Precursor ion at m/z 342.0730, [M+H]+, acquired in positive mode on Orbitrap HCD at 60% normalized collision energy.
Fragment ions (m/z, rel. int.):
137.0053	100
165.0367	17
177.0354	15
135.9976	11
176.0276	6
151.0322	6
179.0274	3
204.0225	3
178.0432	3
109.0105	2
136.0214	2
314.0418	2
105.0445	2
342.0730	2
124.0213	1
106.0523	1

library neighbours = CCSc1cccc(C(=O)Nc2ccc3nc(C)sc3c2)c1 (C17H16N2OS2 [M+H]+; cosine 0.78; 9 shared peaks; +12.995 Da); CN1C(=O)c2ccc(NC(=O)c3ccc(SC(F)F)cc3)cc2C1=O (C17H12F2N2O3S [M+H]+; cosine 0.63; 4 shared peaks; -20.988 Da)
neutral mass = 341.0657
formula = C17H15N3OS2
smiles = CCSc1ccc(C(=O)Nc2nc(-c3cccnc3)cs2)cc1
